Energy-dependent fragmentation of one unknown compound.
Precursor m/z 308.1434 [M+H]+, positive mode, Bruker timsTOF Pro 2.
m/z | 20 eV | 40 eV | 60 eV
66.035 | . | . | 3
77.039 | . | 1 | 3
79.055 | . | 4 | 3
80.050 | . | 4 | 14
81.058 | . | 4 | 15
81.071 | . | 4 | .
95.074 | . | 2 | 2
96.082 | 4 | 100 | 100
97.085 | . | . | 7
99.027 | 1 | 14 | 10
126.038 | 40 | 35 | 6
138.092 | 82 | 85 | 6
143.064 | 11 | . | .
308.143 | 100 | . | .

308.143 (C15H22N3O2S+) dominates at low energy and 96.082 (C6H10N+) at high energy.
What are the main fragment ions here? 143.064 C6H11N2S+; 138.092 C8H12NO+; 126.038 C6H8NS+; 96.082 C6H10N+; 81.058 C5H7N+; 80.050 C5H6N+
Q: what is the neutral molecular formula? C15H21N3O2S
Putative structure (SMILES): CCc1cnc(CNC(=O)C(C)(C)c2c(C)noc2C)s1
